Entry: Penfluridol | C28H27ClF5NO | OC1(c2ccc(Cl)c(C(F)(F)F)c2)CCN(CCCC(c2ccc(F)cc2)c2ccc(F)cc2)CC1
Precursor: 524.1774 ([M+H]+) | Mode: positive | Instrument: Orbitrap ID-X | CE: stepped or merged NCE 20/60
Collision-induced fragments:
| mz | Relative | Ion |
| :--- | :--- | :--- |
| 56.0493 | 2 | C3H6N+ |
| 83.0289 | 2 |  |
| 103.0540 | 4 | C8H7+ |
| 109.0446 | 100 | C7H6F+ |
| 123.0603 | 8 | C8H8F+ |
| 135.0603 | 6 | C9H8F+ |
| 147.0604 | 7 | C10H8F+ |
| 149.0760 | 22 | C10H10F+ |
| 183.0607 | 5 | C13H8F+ |
| 203.0669 | 19 | C13H9F2+ |
| 524.1776 | 16 | C28H28ClF5NO+ |
